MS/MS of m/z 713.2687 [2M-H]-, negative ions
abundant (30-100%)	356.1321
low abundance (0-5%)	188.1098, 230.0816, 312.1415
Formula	C20H20FNO4
Smiles	O=C(O)C1CCN(C(=O)c2ccccc2OCc2ccc(F)cc2)CC1
Instrument	Bruker timsTOF Pro 2
Collision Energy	40 eV
Ccs	261.1
